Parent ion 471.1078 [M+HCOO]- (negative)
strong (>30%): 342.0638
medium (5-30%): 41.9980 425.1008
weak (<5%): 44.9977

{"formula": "C21H19ClN4O4", "fragments": "425.1008 C21H18ClN4O4-; 342.0638 C17H13ClN3O3-; 41.9980 CNO-", "neutral_losses": "CH2O2 (formic acid from the adduct) to 425.1008", "class": "Quinolines and derivatives / Quinoline carboxamides", "name": "Lenvatinib", "smiles": "COc1cc2nccc(Oc3ccc(NC(=O)NC4CC4)c(Cl)c3)c2cc1C(N)=O", "instrument": "Orbitrap ID-X", "collision_energy": "NCE 15/20/60 merged"}
